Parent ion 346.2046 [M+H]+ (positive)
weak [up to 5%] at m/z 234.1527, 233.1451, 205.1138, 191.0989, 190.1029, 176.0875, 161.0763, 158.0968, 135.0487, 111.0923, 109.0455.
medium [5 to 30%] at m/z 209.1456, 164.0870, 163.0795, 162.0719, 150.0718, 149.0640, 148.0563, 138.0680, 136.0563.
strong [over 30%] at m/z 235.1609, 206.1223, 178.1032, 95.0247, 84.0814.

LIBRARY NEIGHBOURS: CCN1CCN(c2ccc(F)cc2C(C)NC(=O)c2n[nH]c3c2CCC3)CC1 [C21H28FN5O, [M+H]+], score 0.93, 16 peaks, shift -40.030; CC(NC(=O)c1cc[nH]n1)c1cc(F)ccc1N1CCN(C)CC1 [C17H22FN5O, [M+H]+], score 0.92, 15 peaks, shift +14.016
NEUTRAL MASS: 345.1965
CANDIDATE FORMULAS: C18H24FN5O (+2.4 ppm), C18H32FNS2 (+3.8 ppm), C18H27N5S (-4.0 ppm), C13H24F5N5 (+6.2 ppm), C17H28FNO5 (+6.3 ppm); 26 CHNOPSFCl formulas within 10 ppm
FORMULA: C18H24FN5O
FRAGMENTS: 206.1223 C12H15FN2+; 178.1032 C11H13FN+; 84.0814 C5H10N+
GROUPS: amide, tertiary amine, aniline nitrogen, benzene ring, piperazine, pyrazole, aryl fluoride
SMILES: CCN1CCN(c2ccc(F)cc2C(C)NC(=O)c2cc[nH]n2)CC1
NAME: N-{1-[2-(4-ethylpiperazin-1-yl)-5-fluorophenyl]ethyl}-1H-pyrazole-3-carboxamide
INSTRUMENT: Bruker timsTOF Pro 2
COLLISION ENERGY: 40 eV
CCS: 180.1
